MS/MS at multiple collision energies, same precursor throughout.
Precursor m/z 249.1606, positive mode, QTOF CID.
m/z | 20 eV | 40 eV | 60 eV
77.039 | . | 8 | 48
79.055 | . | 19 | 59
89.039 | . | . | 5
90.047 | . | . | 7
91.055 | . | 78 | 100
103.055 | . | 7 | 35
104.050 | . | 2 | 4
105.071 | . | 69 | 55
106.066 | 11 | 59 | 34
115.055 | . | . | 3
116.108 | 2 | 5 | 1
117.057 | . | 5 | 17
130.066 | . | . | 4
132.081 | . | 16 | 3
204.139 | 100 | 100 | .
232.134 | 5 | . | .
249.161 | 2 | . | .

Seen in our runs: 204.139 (C13H18NO+) tops the low-energy scan, 91.055 (C7H7+) tops the high-energy scan.
Give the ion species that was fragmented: [M+H]+. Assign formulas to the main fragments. 204.139 C13H18NO+, 132.081 C9H10N+, 117.057 C8H7N+, 106.066 C7H8N+, 103.055 C8H7+, 91.055 C7H7+, 79.055 C6H7+, 77.039 C6H5+. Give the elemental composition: C14H20N2O2. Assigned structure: CCC1CN(C(=O)C(N)c2ccccc2)CCO1.
